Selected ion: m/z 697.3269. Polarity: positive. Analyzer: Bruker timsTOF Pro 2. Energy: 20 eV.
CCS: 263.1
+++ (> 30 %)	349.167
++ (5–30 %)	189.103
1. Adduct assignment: [2M+H]+
2. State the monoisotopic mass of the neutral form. 348.1586
3. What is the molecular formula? C20H20N4O2
4. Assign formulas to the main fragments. 349.167 C20H21N4O2+; 189.103 C11H13N2O+
5. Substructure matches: amide; aniline nitrogen; benzene ring
6. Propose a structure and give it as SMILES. O=C(Nc1ccc(NCc2noc(Cc3ccccc3)n2)cc1)C1CC1
